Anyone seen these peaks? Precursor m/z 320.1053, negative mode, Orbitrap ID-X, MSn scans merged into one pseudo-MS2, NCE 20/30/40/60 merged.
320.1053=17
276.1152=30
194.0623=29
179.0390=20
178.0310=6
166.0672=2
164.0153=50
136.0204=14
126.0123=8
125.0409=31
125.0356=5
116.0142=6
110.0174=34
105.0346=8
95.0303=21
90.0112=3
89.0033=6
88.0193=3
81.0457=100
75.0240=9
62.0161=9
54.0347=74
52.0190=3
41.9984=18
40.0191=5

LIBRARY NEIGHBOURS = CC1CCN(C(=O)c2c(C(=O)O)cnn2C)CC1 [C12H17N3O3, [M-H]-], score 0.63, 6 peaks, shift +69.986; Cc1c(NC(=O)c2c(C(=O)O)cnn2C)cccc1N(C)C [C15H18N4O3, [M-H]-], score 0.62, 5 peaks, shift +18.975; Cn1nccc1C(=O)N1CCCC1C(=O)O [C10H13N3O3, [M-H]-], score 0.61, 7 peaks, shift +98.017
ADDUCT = [M-H]-
NEUTRAL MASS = 321.1125
CANDIDATE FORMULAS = C15H16FN3O4 (+0.3 ppm), C8H22ClFN5O3P (-2.2 ppm), C9H22Cl2FN5O2 (-2.7 ppm), C18H15N3O3 (+3.8 ppm); 27 CHNOPSFCl formulas within 5 ppm
FORMULA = C15H16FN3O4
FRAGMENTS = 276.1152 C14H15FN3O2-; 194.0623 C10H9FNO2-; 179.0390 C9H6FNO2-; 125.0409 C7H6FO-; 110.0174 C6H3FO-; 95.0303 C6H4F-; 81.0457 C4H5N2-; 54.0347 C3H4N-
SMILES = COc1ccc(C(C)NC(=O)c2c(C(=O)O)cnn2C)cc1F
